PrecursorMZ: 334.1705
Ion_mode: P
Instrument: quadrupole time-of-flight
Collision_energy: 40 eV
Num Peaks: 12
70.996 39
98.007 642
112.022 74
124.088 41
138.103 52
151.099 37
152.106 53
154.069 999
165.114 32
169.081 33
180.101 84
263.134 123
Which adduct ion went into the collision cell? [M+H]+. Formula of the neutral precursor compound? C16H23N5OS. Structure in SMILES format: Cn1cc(N2CCN(Cc3csc(C(C)(C)C)n3)CC2=O)cn1. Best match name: 4-[(2-tert-butyl-1,3-thiazol-4-yl)methyl]-1-(1-methyl-1H-pyrazol-4-yl)piperazin-2-one.
